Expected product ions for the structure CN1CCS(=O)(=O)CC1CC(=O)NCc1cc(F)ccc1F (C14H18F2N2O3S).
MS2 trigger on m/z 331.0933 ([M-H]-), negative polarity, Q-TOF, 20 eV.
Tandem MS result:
strong (>30%): 162.0589
medium (5-30%): 119.0173 131.0170
weak (<5%): 331.0970
